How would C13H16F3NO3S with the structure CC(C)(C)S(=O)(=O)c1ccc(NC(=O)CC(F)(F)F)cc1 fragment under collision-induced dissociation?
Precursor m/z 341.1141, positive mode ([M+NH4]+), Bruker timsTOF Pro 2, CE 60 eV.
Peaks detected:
mz,intensity,formula
92.050,92,C6H6N+
93.058,172,C6H7N+
108.045,334,
111.006,235,C3H2F3O+
112.022,67,C5H6NS+
123.015,51,
140.017,999,C6H6NOS+
141.001,147,
CCS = 252.4
